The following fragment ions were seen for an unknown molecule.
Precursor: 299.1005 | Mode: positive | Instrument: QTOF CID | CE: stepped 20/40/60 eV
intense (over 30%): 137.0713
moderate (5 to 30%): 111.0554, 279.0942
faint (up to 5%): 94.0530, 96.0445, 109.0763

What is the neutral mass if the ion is [M+H]+? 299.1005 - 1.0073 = 298.0932 Da.
45 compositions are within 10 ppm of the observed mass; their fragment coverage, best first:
C14H13F3N2O2 +1.0 ppm, 100%
C7H13F3N8S -1.3 ppm, 100%
C9H11FN8O3 -2.0 ppm, 100%
C11H14F4N2O3 -2.8 ppm, 100%
C9H14ClF3N6 +3.9 ppm, 100%
Coverage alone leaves C14H13F3N2O2 and C7H13F3N8S tied. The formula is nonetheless C14H13F3N2O2 (+1.0 ppm, RDBE 8).
Which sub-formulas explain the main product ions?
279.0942 C14H13F2N2O2+, loss of hydrogen fluoride (FH)
137.0713 C7H9N2O+, loss of C7H5F3O
111.0554 C5H7N2O+, loss of C9H7F3O
109.0763 C6H9N2+, loss of C8H5F3O2
Here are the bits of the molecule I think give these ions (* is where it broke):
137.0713 *CCn1ncc(C)cc1=O
111.0554 *n1ncc(C)cc1=O
The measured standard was 5-methyl-2-{2-[2-(trifluoromethyl)phenoxy]ethyl}-2,3-dihydropyridazin-3-one (C14H13F3N2O2), SMILES Cc1cnn(CCOc2ccccc2C(F)(F)F)c(=O)c1.
